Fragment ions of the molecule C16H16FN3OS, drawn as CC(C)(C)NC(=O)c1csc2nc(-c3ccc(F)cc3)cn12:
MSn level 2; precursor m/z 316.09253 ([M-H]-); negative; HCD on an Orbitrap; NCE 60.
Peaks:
tall [> 30 %] | 57.97508 185.05107 216.01527 [C11H5FN2S-] 217.02312 [C11H6FN2S-]
medium [5–30 %] | 70.98289 81.97504 83.02441 95.99069 158.04019 159.03543 189.00435 190.01211
short [≤ 5 %] | 50.00308 121.99376 [C5H2N2S-] 170.00603 183.03528
